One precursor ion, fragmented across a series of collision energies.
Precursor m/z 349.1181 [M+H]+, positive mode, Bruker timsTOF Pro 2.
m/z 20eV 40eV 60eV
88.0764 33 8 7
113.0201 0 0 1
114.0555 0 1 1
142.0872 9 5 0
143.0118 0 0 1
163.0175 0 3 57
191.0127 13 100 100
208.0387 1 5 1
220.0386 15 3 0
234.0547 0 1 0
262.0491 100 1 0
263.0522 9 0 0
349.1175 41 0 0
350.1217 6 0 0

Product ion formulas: 262.0491 C11H8F4NO2+; 220.0386 C9H6F4NO+; 88.0764 C4H10NO+
Chemical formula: C15H16F4N2O3
Connectivity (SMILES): O=C(NCCC(=O)N1CCOCC1)c1ccc(F)c(C(F)(F)F)c1
